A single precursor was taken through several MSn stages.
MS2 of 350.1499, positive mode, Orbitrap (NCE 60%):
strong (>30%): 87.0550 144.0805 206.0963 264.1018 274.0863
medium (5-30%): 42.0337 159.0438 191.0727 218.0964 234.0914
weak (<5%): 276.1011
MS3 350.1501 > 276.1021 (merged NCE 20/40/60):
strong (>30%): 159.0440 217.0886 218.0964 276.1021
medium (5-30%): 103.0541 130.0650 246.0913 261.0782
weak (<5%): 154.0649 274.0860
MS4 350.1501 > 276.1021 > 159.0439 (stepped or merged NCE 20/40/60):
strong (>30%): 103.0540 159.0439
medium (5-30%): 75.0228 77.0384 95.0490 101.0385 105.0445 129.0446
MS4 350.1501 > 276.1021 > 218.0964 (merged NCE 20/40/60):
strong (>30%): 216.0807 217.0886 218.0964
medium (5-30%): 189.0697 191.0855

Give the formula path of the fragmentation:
C20H20N3O3+ -(C2H6N2O)-> C18H14NO2+ -(C8H7N)-> C10H7O2+
C20H20N3O3+ -(C2H6N2O)-> C18H14NO2+ -(C2H2O2)-> C16H12N+
Adduct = [M+H]+
Formula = C20H19N3O3
Smiles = CNC(=O)C1Cc2c([nH]c3ccccc23)C(c2ccc3c(c2)OCO3)N1
